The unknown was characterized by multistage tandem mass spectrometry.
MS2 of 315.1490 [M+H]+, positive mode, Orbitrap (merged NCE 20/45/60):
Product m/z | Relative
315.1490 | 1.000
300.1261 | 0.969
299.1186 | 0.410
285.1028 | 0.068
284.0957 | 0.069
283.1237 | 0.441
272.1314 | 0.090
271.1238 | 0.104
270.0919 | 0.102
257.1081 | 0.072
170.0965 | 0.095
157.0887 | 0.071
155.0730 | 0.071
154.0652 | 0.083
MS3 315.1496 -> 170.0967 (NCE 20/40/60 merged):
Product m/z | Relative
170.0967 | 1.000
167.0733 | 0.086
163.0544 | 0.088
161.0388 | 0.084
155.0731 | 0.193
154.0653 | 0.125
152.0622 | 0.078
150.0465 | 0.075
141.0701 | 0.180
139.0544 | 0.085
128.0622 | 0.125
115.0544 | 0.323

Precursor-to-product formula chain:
C21H19N2O+ -(C9H7NO)-> C12H12N+
Molecular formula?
C21H18N2O
Annotation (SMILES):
CN(C)c1ccc(C=C2C(=O)Nc3ccccc32)c2ccccc12
Substance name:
MAZ51
